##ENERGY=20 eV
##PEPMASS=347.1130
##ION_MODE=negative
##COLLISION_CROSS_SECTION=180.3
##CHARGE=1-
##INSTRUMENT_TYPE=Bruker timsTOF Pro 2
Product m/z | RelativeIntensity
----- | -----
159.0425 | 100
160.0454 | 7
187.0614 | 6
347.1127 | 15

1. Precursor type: [M-H]-
2. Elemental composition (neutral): C17H15F3N4O
3. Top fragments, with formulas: 187.0614 C9H7N4O-; 159.0425 C8H6F3-
4. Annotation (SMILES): O=C(Cc1cccc(C(F)(F)F)c1)NCCc1nnc2ccccn12
5. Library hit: N-(2-{[1,2,4]triazolo[4,3-a]pyridin-3-yl}ethyl)-2-[3-(trifluoromethyl)phenyl]acetamide
